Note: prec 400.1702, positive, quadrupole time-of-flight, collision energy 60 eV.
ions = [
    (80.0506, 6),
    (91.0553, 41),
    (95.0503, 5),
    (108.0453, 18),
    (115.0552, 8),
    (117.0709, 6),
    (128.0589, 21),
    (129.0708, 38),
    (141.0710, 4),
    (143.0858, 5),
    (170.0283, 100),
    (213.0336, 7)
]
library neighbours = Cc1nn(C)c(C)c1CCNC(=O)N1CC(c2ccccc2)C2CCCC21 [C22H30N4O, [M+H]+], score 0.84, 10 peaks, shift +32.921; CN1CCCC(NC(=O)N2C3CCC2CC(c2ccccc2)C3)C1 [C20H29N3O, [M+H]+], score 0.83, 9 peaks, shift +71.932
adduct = [M+H]+
candidate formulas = C14H31ClN5O2PS (+1.2 ppm), C21H25N3O3S (+3.2 ppm), C17H29Cl2F2N3O (-6.6 ppm); 108 CHNOPSFCl formulas within 10 ppm
formula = C21H25N3O3S
diagnostic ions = 91.0553 = benzyl/tropylium
groups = sulfone, urea, benzene ring, pyridine, pyrrolidine
smiles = N1(C(=O)NCc2ncccc2S(C)(=O)=O)CC(c2ccccc2)C2(CCC2)C1
